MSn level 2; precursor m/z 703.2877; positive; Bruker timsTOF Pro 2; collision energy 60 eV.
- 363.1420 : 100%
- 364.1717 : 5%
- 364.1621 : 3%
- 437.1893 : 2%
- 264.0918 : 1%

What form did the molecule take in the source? [2M+Na]+. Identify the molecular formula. C16H19F3N4O. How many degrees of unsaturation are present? 8. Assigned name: 2-[4-(cyclohex-3-ene-1-carbonyl)piperazin-1-yl]-4-(trifluoromethyl)pyrimidine. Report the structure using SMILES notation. O=C(C1CC=CCC1)N1CCN(c2nccc(C(F)(F)F)n2)CC1.
